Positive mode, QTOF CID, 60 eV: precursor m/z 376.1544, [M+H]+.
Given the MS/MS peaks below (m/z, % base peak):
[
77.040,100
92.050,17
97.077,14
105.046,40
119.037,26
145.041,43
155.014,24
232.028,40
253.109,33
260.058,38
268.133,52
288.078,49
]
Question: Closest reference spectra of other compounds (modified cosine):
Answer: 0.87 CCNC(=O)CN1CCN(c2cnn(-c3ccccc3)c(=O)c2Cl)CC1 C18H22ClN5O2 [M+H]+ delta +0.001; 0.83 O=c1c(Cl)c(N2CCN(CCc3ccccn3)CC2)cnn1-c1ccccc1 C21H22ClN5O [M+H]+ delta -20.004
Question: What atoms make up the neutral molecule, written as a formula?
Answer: C18H22ClN5O2
Question: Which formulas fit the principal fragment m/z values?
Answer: 232.028 C11H7ClN3O+; 105.046 C6H5N2+; 77.040 C6H5+
Question: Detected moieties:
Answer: amide; tertiary amine; benzene ring; piperazine; aryl chloride
Question: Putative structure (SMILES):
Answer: c1ccccc1-n1ncc(N2CCN(CC(=O)N(C)C)CC2)c(Cl)c1=O
